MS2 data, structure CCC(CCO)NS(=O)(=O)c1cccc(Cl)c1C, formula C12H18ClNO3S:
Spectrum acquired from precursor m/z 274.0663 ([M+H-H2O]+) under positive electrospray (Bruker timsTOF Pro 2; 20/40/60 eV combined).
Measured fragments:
big peaks, 30-100%: 125.0162,246.0348. mid-size peaks, 5-30%: 89.0374,90.0450,99.0008,127.0090,188.9789. small peaks, 0-5%: 78.0349,90.0487,143.0258,157.0512,274.0677.
